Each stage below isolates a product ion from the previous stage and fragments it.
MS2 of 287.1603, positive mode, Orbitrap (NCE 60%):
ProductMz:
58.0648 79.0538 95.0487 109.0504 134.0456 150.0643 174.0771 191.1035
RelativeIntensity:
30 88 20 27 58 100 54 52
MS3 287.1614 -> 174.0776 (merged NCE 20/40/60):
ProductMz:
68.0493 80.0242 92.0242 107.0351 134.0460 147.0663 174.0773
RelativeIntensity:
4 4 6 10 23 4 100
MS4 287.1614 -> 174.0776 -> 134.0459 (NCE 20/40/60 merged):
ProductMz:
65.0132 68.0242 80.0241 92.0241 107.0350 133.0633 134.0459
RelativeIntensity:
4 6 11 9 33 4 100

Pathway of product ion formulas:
C14H19N6O+ -(C6H11NO)-> C8H8N5+ -(C3H4)-> C5H4N5+
Precursor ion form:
[M+H]+
Assigned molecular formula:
C14H18N6O
Canonical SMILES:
C1CC1Nc1nc(N)nc2c1ncn2C1C=CC(CO)C1
Name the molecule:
abacavir
